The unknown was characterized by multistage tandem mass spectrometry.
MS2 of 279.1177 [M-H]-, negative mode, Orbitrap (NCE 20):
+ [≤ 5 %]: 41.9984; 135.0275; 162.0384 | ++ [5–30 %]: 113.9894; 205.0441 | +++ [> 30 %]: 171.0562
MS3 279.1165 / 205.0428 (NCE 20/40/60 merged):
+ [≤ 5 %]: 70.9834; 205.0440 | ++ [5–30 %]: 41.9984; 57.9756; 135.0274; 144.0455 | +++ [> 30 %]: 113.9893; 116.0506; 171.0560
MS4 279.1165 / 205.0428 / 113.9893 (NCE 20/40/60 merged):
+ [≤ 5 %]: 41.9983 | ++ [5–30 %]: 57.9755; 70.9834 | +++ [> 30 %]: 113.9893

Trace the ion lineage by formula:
C14H19N2O2S-, minus C4H10O gives C10H9N2OS-, minus C7H7 gives C3H2N2OS-
Write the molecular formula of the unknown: C14H20N2O2S
Annotation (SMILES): CC(C)(C)OC(=O)NC(Cc1ccccc1)C(N)=S
